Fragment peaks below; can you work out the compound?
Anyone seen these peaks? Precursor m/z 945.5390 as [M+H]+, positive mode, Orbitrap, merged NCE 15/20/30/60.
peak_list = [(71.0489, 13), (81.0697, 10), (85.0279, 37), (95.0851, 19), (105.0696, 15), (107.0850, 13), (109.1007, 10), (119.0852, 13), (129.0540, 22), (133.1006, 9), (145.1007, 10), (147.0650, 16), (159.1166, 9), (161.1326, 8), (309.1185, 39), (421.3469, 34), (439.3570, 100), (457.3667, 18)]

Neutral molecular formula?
C48H80O18
Which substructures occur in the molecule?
alcohol, glycoside
Suggested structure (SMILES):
C1(O)C(O)C(CO)OC(OCC2OC(OC3CCC4(C)C(CCC5(C)C4CC=C4C6CC(C)(C)CCC6(CO)C(O)CC45C)C3(C)CO)C(O)C(O)C2OC2OC(C)C(O)C(O)C2O)C1O
Structure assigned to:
Nepasaikosaponin k
